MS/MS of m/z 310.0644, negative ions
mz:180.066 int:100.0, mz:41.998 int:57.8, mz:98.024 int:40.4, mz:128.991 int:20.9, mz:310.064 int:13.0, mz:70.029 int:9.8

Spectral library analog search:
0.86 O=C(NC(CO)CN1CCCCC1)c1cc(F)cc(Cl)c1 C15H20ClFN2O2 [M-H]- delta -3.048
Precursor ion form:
[M-H]-
Possible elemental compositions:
C9H16ClFN5O2P (+0.8 ppm), C9H15F5NO3P (+2.3 ppm), C15H15ClFNO3 (-2.5 ppm), C7H17Cl2F2N5O2 (-3.4 ppm); 29 CHNOPSFCl formulas within 5 ppm
Molecular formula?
C15H15ClFNO3
Assigned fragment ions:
180.066 C9H10NO3-, 128.991 C6H3ClF-, 98.024 C4H4NO2-, 70.029 C3H4NO-, 41.998 CNO-
How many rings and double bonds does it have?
8
Canonical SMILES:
CC(O)(CNC(=O)c1c(F)cccc1Cl)Cc1ccco1
MS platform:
Orbitrap ID-X
Which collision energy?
NCE 15/20/60 merged
